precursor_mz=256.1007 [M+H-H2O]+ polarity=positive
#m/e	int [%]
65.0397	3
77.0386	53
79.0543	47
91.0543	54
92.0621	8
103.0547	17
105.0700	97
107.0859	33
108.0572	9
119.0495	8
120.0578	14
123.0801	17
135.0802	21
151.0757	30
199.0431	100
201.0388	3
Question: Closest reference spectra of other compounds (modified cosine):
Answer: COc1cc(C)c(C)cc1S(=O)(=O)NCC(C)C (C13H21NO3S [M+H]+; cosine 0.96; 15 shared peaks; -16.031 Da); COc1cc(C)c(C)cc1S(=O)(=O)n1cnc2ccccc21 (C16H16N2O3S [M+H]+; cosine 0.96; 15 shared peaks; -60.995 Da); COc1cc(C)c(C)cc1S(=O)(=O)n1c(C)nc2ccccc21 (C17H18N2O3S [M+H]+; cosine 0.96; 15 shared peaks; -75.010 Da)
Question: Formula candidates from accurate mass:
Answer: C10H13F2N5O2 (+0.9 ppm), C12H19NO4S (+1.9 ppm), C7H20ClN5O2S (+5.0 ppm), C13H12FN5O (+5.1 ppm); 23 CHNOPSFCl formulas within 10 ppm
Question: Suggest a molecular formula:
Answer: C12H19NO4S
Question: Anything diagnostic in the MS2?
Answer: 77.0386 = phenyl
Question: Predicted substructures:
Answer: alcohol; methoxy; sulfonamide; benzene ring
Question: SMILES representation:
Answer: COc1cc(C)c(C)cc1S(=O)(=O)NCC(C)O
Question: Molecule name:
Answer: N-(2-hydroxypropyl)-2-methoxy-4,5-dimethylbenzene-1-sulfonamide
Question: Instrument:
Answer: Bruker timsTOF Pro 2
Question: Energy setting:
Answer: stepped 20/40/60 eV
Question: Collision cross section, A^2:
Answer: 152.8
